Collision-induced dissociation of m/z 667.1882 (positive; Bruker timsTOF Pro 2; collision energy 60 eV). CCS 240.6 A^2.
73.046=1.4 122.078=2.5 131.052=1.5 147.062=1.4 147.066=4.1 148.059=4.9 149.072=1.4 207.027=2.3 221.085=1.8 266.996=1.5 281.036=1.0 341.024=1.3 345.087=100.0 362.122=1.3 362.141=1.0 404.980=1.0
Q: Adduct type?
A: [2M+Na]+
Q: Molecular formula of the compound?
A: C15H18N2O4S
Q: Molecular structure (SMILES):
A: c12ccccc1oc(CNC(=O)NCC1CCS(=O)(=O)C1)c2
